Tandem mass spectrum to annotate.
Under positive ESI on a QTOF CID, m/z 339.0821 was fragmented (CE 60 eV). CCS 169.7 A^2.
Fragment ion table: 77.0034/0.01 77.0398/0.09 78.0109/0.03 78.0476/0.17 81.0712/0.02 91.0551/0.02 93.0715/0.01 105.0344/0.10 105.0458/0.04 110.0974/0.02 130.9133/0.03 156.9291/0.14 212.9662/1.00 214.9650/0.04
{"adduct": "[M+H]+", "formula": "C14H19BrN4O", "smiles": "NC1CN(C(=O)c2nn3c(c2Br)CCC3)CC12CCC2"}
